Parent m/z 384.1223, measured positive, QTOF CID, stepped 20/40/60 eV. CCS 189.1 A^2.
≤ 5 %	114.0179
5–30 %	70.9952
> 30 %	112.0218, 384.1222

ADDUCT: [M+H]+
NEUTRAL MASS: 383.1140
FORMULA: C15H16F3N7S
PRECURSOR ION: C15H17F3N7S+
FRAGMENTS: 112.0218 C5H6NS+
SMILES: Cc1nc(CN2CCN(c3ccc4nnc(C(F)(F)F)n4n3)CC2)cs1
